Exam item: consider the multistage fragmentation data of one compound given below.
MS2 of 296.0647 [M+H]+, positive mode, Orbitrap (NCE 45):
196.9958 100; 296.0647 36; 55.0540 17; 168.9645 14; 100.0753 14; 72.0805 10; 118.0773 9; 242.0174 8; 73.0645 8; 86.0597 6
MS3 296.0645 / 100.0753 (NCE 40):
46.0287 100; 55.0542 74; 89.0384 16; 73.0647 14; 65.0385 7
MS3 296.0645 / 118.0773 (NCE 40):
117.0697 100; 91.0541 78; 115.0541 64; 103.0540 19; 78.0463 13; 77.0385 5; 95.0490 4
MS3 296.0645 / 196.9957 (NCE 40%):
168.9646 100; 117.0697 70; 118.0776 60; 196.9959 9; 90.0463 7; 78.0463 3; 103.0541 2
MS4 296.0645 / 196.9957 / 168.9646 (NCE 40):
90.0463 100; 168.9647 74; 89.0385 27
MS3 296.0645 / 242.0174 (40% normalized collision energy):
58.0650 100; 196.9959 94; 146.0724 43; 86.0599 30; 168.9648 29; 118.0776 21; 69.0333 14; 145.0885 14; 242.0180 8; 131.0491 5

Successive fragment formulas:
C14H19BrNO+, minus C9H9Br gives C5H10NO+
C14H19BrNO+, minus C5H9BrNO gives C9H10+
C14H19BrNO+, minus C5H9NO gives C9H10Br+, minus C2H4 gives C7H6Br+
C14H19BrNO+, minus C4H6 gives C10H13BrNO+
1. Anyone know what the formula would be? C14H18BrNO
2. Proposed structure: CC1(C)COC(C(C)(C)c2ccc(Br)cc2)=N1
